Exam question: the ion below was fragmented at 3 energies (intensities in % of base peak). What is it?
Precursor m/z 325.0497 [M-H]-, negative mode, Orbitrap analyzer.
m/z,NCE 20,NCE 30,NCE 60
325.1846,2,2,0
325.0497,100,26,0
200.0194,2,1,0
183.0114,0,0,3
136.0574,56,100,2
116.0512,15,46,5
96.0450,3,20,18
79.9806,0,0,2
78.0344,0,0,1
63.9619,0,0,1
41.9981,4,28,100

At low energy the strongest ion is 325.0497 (C11H15F2N2O3S2-), but at high energy 41.9981 (CNO-) outgrows it.
Fragments	136.0574 C5H8F2NO-, 116.0512 C5H7FNO-, 96.0450 C5H6NO-, 41.9981 CNO-
Formula	C11H16F2N2O3S2
Smiles	Cc1ncsc1CCS(=O)(=O)NC(=O)C(C)C(C)(F)F
